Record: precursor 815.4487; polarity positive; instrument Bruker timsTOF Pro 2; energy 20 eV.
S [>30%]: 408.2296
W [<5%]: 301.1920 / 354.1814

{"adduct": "[2M+H]+", "neutral_mass": "407.2209", "formula": "C24H29N3O3", "smiles": "O=C(NCc1ccc(OCC2CC2)nc1)c1cccc(NC(=O)C2CCCCC2)c1", "name": "3-cyclohexaneamido-N-{[6-(cyclopropylmethoxy)pyridin-3-yl]methyl}benzamide"}
